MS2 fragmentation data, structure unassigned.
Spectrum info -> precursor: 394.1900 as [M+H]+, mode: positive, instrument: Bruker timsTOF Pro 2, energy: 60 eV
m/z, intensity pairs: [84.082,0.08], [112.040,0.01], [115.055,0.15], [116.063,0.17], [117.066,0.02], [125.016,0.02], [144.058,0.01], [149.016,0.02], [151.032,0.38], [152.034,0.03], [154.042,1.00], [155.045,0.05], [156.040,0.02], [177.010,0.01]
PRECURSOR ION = C20H29ClN3O3+
FRAGMENTS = 154.042 C8H9ClN+; 151.032 C9H8Cl+; 116.063 C9H8+
DIAGNOSTIC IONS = 84.082 = tetrahydropyridinium (piperidine type)
FORMULA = C20H28ClN3O3
GROUPS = amide, lactam, primary amine, benzene ring, piperidine, aryl chloride
SMILES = C1(c2cccc(Cl)c2)C(C(=O)N2CCC(OCCCN)CC2)CC(=O)N1C
NAME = 4-[4-(3-aminopropoxy)piperidine-1-carbonyl]-5-(3-chlorophenyl)-1-methylpyrrolidin-2-one
